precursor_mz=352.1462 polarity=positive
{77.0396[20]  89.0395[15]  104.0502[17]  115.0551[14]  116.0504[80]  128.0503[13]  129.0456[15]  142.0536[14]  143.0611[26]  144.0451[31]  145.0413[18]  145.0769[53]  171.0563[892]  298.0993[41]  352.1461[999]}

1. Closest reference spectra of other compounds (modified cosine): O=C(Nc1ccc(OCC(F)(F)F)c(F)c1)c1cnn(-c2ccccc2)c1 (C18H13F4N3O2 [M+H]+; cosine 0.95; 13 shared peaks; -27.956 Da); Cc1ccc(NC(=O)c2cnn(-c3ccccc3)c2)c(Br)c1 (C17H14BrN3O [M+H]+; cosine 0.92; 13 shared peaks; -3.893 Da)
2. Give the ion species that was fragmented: [M+H]+
3. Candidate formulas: C20H18FN3O2 (+1.8 ppm), C16H24ClF2NO3 (-6.7 ppm), C10H22N7O5P (-8.8 ppm), C13H25ClF3NO4 (-10.0 ppm); 69 CHNOPSFCl formulas within 10 ppm
4. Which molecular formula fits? C20H18FN3O2
5. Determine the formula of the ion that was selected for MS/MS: C20H19FN3O2+
6. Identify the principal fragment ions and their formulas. 298.0993 C16H13FN3O2+
7. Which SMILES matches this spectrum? O=C(Nc1ccc(OC2CCC2)c(F)c1)c1cnn(-c2ccccc2)c1
8. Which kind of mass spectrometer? Bruker timsTOF Pro 2
9. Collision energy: 20/40/60 eV combined
10. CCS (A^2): 194.2
